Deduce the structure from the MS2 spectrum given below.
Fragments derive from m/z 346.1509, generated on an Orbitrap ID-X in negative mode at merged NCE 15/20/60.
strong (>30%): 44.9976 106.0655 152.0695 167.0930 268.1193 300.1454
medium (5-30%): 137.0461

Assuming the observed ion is [M+HCOO]-, M is 346.1509 - 44.9982 = 301.1527 Da.
Candidates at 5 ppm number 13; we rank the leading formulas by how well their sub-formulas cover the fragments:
C15H19N5O2 -3.9 ppm, 100%
C10H20ClN9 -1.1 ppm, 85%
C13H18F3N5 +4.2 ppm, 72%
C7H21ClFN9O -4.9 ppm, 62%
C15H19N5O2 is favoured by the fragmentation data (-3.9 ppm; RDBE 9).
Observed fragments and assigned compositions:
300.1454 C15H18N5O2-, loss of formic acid from the adduct (CH2O2)
268.1193 C14H14N5O-, loss of C2H6O3
167.0930 C7H11N4O-, loss of C9H9NO3
152.0695 C6H8N4O-, loss of C10H12NO3
106.0655 C7H8N-, loss of C9H12N4O4
Substructure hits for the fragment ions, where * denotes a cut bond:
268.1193 *c1ncc(NC(=O)Nc2cccc(C)c2)c(N(C)C)n1
167.0930 *Nc1cnc(OC)nc1N(C)C
106.0655 *Nc1cccc(C)c1
We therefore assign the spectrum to COc1ncc(NC(=O)Nc2cccc(C)c2)c(N(C)C)n1, a compound of formula C15H19N5O2.
